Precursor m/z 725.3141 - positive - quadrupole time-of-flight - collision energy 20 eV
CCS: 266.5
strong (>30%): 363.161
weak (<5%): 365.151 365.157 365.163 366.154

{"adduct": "[2M+H]+", "formula": "C16H22N6O2S", "precursor_ion": "C32H45N12O4S2+", "rdbe": "9"}
